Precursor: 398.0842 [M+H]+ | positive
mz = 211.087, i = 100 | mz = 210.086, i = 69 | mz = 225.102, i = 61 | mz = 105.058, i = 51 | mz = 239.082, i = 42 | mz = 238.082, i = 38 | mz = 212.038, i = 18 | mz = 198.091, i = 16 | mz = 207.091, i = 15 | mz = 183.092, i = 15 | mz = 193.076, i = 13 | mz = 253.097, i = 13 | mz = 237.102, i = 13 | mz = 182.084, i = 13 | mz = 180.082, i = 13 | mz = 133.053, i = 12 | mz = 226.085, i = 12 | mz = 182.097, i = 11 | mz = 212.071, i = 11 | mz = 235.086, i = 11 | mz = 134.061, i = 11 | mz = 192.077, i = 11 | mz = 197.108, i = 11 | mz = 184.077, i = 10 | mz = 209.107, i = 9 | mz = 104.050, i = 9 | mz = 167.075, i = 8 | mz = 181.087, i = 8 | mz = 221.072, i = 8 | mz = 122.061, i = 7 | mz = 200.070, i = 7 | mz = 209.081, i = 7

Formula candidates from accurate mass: C16H19N3O5S2 (+0.8 ppm), C13H20FN3O6S2 (-2.1 ppm), C9H19F3N5O5PS (-6.9 ppm); 189 CHNOPSFCl formulas within 10 ppm. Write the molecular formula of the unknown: C16H19N3O5S2. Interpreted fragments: 237.102 C15H13N2O+, 235.086 C15H11N2O+, 212.038 C9H10NO3S+, 209.107 C14H13N2+, 207.091 C14H11N2+, 134.061 C8H8NO+, 133.053 C8H7NO+, 105.058 C7H7N+. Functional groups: amide, aniline nitrogen, sulfonamide, benzene ring. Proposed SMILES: Cc1ccc(C(=O)Nc2ccc(C)c(S(N)(=O)=O)c2)cc1NS(C)(=O)=O. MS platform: Bruker timsTOF Pro 2. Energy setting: 60 eV. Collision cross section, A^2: 200.6.
